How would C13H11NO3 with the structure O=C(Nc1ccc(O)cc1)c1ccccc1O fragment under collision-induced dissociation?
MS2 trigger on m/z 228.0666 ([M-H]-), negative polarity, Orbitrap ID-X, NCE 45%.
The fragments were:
ProductMz  RA
=====================
41.9980    2
78.0343    4
93.0340    100
94.0292    3
106.0293   7
107.0371   16
108.0450   57
118.0293   10
122.0242   3
134.0242   41
210.0553   29
228.0660   7
